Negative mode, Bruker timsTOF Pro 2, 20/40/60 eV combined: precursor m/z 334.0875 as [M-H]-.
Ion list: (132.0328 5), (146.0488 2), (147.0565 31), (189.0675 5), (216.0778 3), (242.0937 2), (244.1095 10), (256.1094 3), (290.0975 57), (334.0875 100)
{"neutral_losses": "CO2 (carbon dioxide) to 290.0975", "formula": "C15H17N3O4S", "smiles": "Cn1c(=O)[nH]c2ccc(C(=O)NC3(C(=O)O)CCSCC3)cc21", "name": "4-(3-methyl-2-oxo-2,3-dihydro-1H-1,3-benzodiazole-5-amido)thiane-4-carboxylic acid"}
